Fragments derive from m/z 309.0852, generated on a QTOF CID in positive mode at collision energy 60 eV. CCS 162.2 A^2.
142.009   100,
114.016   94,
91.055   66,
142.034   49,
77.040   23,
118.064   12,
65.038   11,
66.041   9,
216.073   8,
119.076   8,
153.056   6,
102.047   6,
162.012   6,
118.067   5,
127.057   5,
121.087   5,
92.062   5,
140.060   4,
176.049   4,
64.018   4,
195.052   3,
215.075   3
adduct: [M+H-CH3OH]+
formula: C16H15F3N2O3
smiles: COCc1ccc(CNC(=O)c2ccc(C(F)(F)F)c(=O)[nH]2)cc1
name: N-{[4-(methoxymethyl)phenyl]methyl}-6-oxo-5-(trifluoromethyl)-1,6-dihydropyridine-2-carboxamide
